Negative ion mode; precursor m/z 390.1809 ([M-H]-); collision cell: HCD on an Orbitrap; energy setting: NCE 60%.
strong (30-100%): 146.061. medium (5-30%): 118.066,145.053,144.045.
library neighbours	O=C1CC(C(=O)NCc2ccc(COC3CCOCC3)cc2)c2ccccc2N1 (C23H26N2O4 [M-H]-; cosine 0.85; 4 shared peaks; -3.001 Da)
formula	C23H25N3O3
smiles	c1c(CC(=O)NC2CCN(C(=O)c3ccc(C)cc3)CC2)ccc2c1NC(=O)C2
